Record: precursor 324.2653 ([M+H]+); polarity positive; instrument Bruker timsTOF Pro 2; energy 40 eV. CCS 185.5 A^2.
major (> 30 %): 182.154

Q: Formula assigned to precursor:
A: C18H34N3O2+
Q: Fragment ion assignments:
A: 182.154 C11H20NO+
Q: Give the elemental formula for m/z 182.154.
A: C11H20NO+
Q: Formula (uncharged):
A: C18H33N3O2
Q: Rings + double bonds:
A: 4
Q: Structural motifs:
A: amide; tertiary amine; piperidine; piperazine
Q: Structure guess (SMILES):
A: C1CN(C(=O)C(C)N2CCC3(CCOCC3)CC2)CCN1CC
